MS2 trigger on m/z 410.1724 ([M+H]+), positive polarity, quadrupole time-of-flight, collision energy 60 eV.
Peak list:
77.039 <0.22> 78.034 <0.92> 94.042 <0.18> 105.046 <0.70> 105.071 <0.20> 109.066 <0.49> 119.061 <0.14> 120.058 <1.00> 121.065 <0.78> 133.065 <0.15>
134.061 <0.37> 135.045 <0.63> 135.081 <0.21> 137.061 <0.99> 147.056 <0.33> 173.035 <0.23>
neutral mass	409.1638
precursor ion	C22H24N3O5+
fragments	134.061 C8H8NO+, 121.065 C8H9O+, 109.066 C7H9O+
diagnostic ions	77.039 = phenyl
formula	C22H23N3O5
rdbe	13
groups	ester, amide, methoxy, benzene ring, pyridine, pyrimidine
smiles	COc1ccc(C(CC(=O)OC(C)C)NC(=O)c2cnc3ccccn3c2=O)cc1
name	propan-2-yl 3-(4-methoxyphenyl)-3-({4-oxo-4H-pyrido[1,2-a]pyrimidin-3-yl}formamido)propanoate
